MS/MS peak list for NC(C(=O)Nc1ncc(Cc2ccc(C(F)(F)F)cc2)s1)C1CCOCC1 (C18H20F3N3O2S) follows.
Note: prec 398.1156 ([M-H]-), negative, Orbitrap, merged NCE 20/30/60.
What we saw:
41.9981 ... 8
96.0198 ... 3
97.0277 ... 20
137.0715 ... 7
182.0929 ... 100
238.0649 ... 3
239.0729 ... 2
364.1277 ... 25
398.1156 ... 28
